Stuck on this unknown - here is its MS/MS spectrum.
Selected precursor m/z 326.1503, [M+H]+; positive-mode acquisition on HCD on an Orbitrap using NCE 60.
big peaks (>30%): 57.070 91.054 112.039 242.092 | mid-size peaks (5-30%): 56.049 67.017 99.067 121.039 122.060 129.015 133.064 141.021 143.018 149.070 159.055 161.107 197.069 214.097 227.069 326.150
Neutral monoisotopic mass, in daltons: 325.1426
State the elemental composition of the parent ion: C18H20N3O3+
Which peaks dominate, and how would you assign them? 242.092 C13H12N3O2+, 214.097 C12H12N3O+, 122.060 C7H8NO+, 121.039 C6H5N2O+, 91.054 C7H7+, 67.017 C4H3O+, 57.070 C4H9+, 56.049 C3H6N+
Write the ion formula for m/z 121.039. C6H5N2O+
Precursor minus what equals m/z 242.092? C5H8O
Motif-indicating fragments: 57.070 = butyl cation
Identify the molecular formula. C18H19N3O3
Degree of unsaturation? 11
Substructures: amide; phenol; benzene ring; pyridine
Which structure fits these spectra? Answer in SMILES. Cc1cc(NC(=O)CC(C)C)cc(-c2nc3ncccc3o2)c1O
